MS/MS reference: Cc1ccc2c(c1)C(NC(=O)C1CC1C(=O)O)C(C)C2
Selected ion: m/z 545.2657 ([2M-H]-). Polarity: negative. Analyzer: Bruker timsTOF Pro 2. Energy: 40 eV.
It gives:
# Tall
272.1306 [C16H18NO3-]
# Medium
84.0463 [C4H6NO-]; 228.1393 [C15H18NO-]
# Short
143.0863 [C11H11-]
Collision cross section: 231.1
